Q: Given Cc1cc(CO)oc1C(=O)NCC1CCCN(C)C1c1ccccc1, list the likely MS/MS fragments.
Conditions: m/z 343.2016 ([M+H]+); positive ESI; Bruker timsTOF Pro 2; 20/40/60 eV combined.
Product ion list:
large (> 30 %): [139.040 [C7H7O3+], 343.202 [C20H27N2O3+]]
medium (5–30 %): [176.144 [C12H18N+], 188.144 [C13H18N+], 312.160 [C19H22NO3+], 83.050 [C5H7O+], 91.055 [C7H7+], 168.066 [C8H10NO3+]]
small (≤ 5 %): [131.086 [C10H11+], 129.070 [C10H9+], 117.071 [C9H9+]]
CCS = 188.4
